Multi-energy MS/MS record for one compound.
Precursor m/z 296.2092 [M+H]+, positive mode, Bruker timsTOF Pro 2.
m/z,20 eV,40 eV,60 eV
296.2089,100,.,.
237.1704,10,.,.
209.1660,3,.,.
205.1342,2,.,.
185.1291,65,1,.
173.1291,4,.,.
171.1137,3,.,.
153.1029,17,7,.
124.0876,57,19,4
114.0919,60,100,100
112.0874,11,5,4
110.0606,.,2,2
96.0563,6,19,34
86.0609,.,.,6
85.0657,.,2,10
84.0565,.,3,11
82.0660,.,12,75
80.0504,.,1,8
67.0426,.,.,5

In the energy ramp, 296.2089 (C14H26N5O2+) starts as the base peak and 114.0919 (C6H12NO+) ends as it.
Based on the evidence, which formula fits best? C14H25N5O2
Enter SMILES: CCn1nnc(C)c1CN1CCCC1(COC)C(=O)NC
